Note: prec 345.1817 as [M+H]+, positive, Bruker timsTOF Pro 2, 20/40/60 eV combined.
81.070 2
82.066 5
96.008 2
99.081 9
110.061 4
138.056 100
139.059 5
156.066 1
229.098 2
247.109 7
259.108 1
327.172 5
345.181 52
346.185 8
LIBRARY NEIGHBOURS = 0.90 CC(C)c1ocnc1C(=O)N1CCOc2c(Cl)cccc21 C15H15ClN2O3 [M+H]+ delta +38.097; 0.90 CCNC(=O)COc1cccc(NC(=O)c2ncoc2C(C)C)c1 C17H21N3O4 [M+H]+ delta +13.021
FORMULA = C19H24N2O4
PRECURSOR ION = C19H25N2O4+
GROUPS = amide; benzene ring
SMILES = CC(C)c1ocnc1C(=O)Nc1ccc(OCC2CCOCC2)cc1
